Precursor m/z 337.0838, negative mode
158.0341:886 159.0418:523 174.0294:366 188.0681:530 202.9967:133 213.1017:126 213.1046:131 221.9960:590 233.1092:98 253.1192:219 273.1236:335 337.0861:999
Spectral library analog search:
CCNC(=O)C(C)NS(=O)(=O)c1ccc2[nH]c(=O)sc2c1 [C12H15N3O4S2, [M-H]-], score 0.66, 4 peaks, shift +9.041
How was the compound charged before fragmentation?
[M-H]-
Formula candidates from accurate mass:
C13H17F3N2O3S (-0.4 ppm), C12H23N2O3PS2 (+6.8 ppm), C11H19N2O8P (+9.4 ppm), C11H21ClF2O7 (-9.8 ppm); 96 CHNOPSFCl formulas within 10 ppm
What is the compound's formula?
C13H17F3N2O3S
Ion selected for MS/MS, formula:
C13H16F3N2O3S-
Write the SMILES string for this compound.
CCN(CC(=O)NC)S(=O)(=O)c1ccc(C)c(C(F)(F)F)c1
MS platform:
Bruker timsTOF Pro 2
CE:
20/40/60 eV combined
CCS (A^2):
165.7
